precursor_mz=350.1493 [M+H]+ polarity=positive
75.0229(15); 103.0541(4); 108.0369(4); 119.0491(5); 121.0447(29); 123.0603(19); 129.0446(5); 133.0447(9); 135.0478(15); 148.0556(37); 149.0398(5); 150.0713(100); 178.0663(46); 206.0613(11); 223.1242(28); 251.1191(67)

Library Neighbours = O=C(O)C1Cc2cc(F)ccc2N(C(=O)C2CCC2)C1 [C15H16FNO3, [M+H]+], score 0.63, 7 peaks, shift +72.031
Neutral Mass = 349.1413
Formula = C15H19F4N3O2
Fragments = 251.1191 C13H16FN2O2+; 178.0663 C10H9FNO+; 150.0713 C9H9FN+; 148.0556 C9H7FN+; 121.0447 C8H6F+
Smiles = CCNC(=O)CNC(=O)C(NCC(F)(F)F)c1ccc(F)cc1C
Instrument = Orbitrap ID-X, MSn scans merged into one pseudo-MS2
Collision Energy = merged NCE 15/20/40/60
